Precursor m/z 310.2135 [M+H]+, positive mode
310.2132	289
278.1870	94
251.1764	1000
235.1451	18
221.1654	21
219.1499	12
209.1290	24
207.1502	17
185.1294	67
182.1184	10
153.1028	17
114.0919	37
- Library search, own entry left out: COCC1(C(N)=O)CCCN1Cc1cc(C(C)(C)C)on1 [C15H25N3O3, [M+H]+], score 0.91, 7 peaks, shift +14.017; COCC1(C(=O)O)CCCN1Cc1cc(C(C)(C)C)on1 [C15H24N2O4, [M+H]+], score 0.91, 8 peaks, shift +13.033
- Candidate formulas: C15H32ClNO3 (-2.7 ppm), C16H27N3O3 (+3.2 ppm), C14H29F2N3S (+3.9 ppm), C11H25F2N7O (-8.5 ppm); 15 CHNOPSFCl formulas within 10 ppm
- Deduce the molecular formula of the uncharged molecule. C16H27N3O3
- Label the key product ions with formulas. 278.1870 C15H24N3O2+; 251.1764 C14H23N2O2+; 185.1294 C9H17N2O2+
- Neutral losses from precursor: CH4O (methanol) to 278.1870
- Please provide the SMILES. CC(C)(C)c1cc(CN2CCCC2(COC)C(=O)NC)no1
- Instrument: Bruker timsTOF Pro 2
- Energy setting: 20 eV
- Collision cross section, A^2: 179.3
